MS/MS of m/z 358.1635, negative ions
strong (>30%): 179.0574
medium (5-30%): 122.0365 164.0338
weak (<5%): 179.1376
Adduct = [M-H]-
Candidate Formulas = C16H21N7O3 (+0.5 ppm), C14H30ClNO7 (-0.8 ppm), C14H26N5O4P (-4.1 ppm), C15H26ClN5O3 (-4.6 ppm), C27H21N (+9.4 ppm); 58 CHNOPSFCl formulas within 10 ppm
Formula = C16H21N7O3
Rdbe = 10
Smiles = CC(C)n1nccc1NC(=O)CCn1cnc2c1c(=O)n(C)c(=O)n2C
Instrument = Bruker timsTOF Pro 2
Collision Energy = 40 eV
Ccs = 189.5
